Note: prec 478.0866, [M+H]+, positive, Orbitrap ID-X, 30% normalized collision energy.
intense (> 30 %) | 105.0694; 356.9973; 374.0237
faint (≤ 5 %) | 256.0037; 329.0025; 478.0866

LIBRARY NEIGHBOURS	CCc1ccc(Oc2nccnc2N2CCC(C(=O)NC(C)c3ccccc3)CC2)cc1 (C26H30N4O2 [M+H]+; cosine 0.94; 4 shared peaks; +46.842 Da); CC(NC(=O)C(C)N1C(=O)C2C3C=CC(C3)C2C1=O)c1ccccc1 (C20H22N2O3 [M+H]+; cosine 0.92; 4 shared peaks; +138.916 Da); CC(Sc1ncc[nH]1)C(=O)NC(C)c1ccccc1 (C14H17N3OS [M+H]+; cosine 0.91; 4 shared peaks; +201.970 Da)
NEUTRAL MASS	477.0793
CANDIDATE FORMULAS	C21H21Cl2N5O2S (0.0 ppm), C12H25F2NO12S2 (+1.5 ppm), C19H16F5N3O4S (+2.4 ppm), C13H24ClF3NO10P (+3.1 ppm), C23H21ClFNO5S (-4.1 ppm); 206 CHNOPSFCl formulas within 5 ppm
FORMULA	C21H21Cl2N5O2S
FRAGMENTS	374.0237 C13H14Cl2N5O2S+; 356.9973 C13H11Cl2N4O2S+; 105.0694 C8H9+
GROUPS	amide; thioether; benzene ring; aryl chloride
SMILES	CC(NC(=O)CSc1nnc(CC(=O)Nc2ccc(Cl)c(Cl)c2)n1C)c1ccccc1
